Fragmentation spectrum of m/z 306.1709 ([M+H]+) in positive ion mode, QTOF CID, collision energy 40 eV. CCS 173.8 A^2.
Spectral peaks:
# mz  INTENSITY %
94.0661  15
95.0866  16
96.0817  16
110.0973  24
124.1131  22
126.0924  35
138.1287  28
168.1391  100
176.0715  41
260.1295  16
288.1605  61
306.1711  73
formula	C17H23NO4
smiles	CC1(C)CN(CCOc2cccc(C(=O)O)c2)C2COCC21
name	rac-3-{2-[(3aR,6aS)-3,3-dimethyl-hexahydro-1H-furo[3,4-b]pyrrol-1-yl]ethoxy}benzoic acid
